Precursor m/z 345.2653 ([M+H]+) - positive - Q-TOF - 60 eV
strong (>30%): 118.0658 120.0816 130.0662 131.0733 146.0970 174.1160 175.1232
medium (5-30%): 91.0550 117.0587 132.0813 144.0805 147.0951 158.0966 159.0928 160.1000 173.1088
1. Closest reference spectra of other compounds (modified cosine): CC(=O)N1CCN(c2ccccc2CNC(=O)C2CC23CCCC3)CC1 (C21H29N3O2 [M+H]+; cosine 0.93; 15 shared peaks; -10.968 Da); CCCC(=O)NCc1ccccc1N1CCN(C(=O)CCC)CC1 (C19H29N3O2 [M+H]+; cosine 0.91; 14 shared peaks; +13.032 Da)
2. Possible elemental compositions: C20H32N4O (+1.2 ppm), C10H30F2N10O (+2.4 ppm), C20H37FOS (+9.0 ppm); 11 CHNOPSFCl formulas within 10 ppm
3. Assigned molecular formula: C20H32N4O
4. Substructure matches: amide, secondary amine, tertiary amine, aniline nitrogen, benzene ring, piperidine, piperazine
5. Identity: 1-{4-[2-({[(1-methylpiperidin-3-yl)methyl]amino}methyl)phenyl]piperazin-1-yl}ethan-1-one
6. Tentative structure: CC(=O)N1CCN(c2ccccc2CNCC2CCCN(C)C2)CC1
